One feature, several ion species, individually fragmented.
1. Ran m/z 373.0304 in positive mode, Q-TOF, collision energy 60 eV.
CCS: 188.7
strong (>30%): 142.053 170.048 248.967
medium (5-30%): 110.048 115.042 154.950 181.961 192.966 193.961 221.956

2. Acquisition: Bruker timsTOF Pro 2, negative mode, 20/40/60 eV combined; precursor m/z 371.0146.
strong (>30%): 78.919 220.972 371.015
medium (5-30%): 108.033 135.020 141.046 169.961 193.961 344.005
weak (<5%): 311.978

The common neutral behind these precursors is 372.0231 from 373.0304 as [M+H]+; 372.0219 from 371.0146 as [M-H]-.
Question: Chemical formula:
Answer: C16H13BrN4O2
Question: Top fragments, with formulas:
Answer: from the [M+H]+ precursor, 248.967 C10H6BrN2O+, 170.048 C10H6N2O+, 154.950 C6H4Br+, 142.053 C9H6N2+, 110.048 C5H6N2O+
Question: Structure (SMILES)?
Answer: COc1ncccc1NC(=O)c1cnn(-c2cccc(Br)c2)c1
